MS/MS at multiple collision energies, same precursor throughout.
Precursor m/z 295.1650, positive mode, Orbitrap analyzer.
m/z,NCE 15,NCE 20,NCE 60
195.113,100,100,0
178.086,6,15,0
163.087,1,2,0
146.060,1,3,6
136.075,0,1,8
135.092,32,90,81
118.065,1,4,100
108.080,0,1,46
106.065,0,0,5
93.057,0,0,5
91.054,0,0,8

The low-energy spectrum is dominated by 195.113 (C10H15N2O2+), the high-energy spectrum by 118.065 (C8H8N+).
ADDUCT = [M+H]+
FRAGMENTS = 195.113 C10H15N2O2+; 178.086 C10H12NO2+; 135.092 C8H11N2+; 118.065 C8H8N+; 108.080 C7H10N+
FORMULA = C15H22N2O4
SMILES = COC(=O)C(Cc1cccc(N)c1)NC(=O)OC(C)(C)C
